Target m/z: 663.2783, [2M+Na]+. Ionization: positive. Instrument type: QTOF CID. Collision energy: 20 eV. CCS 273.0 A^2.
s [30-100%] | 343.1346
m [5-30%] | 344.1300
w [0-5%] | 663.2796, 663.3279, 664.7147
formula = C16H18F2N4O
fragments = 343.1346 C16H18F2N4NaO+
